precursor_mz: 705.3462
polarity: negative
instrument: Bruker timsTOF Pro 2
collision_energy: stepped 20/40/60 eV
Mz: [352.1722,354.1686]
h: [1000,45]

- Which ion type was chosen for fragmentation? [2M-H]-
- Enter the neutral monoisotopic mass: 353.1773
- Elemental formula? C17H27N3O3S
